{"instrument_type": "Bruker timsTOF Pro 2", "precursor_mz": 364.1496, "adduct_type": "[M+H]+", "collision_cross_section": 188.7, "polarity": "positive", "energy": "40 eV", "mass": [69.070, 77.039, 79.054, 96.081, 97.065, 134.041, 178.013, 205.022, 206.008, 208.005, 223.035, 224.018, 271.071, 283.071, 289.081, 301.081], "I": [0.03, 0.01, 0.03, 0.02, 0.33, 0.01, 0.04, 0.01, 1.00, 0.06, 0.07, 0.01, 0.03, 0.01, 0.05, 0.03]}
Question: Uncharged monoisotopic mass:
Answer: 363.1417
Question: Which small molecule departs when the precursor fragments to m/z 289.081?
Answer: C3H9NO
Question: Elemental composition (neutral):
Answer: C18H22FN3O2S
Question: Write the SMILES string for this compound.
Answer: CN(C)C1(CNC(=O)c2csc(-c3ccc(F)cc3)n2)CCOCC1
